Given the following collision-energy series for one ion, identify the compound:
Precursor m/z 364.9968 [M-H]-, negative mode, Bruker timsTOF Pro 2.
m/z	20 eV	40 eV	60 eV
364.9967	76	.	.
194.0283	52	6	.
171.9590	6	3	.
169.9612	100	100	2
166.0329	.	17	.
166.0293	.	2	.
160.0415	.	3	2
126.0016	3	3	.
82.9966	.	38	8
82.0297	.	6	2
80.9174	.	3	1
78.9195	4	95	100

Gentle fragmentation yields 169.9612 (C6H5BrN-) as the main ion, while stronger fragmentation makes 78.9195 (Br-) the main ion.
Formula	C15H15BrN2O2S
Name	N-(4-bromophenyl)-4-[(thiophen-3-yl)formamido]butanamide
Smiles	O=C(CCCNC(=O)c1ccsc1)Nc1ccc(Br)cc1
